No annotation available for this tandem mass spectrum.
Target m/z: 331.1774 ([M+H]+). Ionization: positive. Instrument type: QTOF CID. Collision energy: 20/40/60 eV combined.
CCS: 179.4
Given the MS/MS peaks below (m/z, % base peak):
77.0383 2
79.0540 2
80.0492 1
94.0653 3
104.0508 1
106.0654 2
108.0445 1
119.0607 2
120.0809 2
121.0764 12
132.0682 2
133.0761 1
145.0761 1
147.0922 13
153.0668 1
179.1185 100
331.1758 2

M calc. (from [M+H]+): 331.1774 - 1.0073 = 330.1701 Da
Elemental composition C17H22N4O3 (+2.8 ppm, RDBE 9), picked from 37 formulas within 10 ppm.
Product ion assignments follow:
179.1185 C10H15N2O+, loss of C7H8N2O2
147.0922 C9H11N2+, loss of C8H12N2O3
121.0764 C7H9N2+, loss of C10H14N2O3
94.0653 C6H8N+, loss of C11H15N3O3
Rough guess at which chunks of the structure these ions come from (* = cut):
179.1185 *C1CCCc2cn(CCOC)nc21
147.0922 *CCn1cc2c(n1)C(*)CCC2
121.0764 *C1CCCc2cn(*)nc21
With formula C17H22N4O3, the structure that explains the spectrum is COCCn1cc2c(n1)C(NC(=O)c1cc(OC)ccn1)CCC2.
